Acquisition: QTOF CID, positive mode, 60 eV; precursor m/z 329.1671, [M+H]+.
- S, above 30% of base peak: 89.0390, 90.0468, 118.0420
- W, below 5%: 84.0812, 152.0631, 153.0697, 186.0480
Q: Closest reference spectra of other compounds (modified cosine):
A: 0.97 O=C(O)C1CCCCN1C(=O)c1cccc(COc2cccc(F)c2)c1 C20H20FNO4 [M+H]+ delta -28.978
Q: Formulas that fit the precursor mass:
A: C14H24F4N2S (+0.6 ppm), C19H21FN2O2 (+3.4 ppm), C12H29N2O4PS (+3.8 ppm), C14H21F5N2O (+7.4 ppm), C16H22F6 (-8.4 ppm); 42 CHNOPSFCl formulas within 10 ppm
Q: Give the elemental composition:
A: C19H21FN2O2
Q: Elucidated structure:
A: NC1CCCN(C(=O)c2cccc(COc3cccc(F)c3)c2)C1
Q: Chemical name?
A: 1-{3-[(3-fluorophenoxy)methyl]benzoyl}piperidin-3-amine
